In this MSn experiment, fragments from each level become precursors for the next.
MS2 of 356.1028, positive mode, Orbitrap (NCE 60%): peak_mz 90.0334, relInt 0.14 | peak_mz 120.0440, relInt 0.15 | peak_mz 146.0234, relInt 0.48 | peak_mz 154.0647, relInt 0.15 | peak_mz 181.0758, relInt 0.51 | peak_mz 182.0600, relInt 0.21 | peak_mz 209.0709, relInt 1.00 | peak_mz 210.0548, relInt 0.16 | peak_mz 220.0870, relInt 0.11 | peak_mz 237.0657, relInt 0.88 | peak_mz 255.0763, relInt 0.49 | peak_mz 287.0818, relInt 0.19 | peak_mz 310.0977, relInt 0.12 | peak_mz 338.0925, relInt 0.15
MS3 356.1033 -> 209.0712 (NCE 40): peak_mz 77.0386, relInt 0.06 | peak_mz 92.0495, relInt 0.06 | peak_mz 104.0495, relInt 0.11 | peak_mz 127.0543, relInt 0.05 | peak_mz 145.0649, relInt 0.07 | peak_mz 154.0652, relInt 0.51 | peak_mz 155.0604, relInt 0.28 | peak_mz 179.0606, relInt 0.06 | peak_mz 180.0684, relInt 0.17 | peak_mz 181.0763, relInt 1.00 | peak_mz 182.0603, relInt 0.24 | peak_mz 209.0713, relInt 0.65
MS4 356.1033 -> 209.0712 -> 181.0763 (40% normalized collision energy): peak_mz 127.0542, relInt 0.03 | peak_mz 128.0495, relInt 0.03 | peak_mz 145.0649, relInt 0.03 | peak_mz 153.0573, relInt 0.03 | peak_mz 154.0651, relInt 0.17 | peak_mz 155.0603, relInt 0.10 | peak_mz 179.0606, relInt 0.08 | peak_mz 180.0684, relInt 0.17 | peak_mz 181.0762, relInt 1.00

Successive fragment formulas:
C21H14N3O3+ -(C8H5NO2)-> C13H9N2O+ -(CO)-> C12H9N2+
- Ionized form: [M+H]+
- What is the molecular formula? C21H13N3O3
- Connectivity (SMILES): O=C1Nc2ccccc2-c2nc3ccccc3c(=O)n2-c2c(O)cccc21
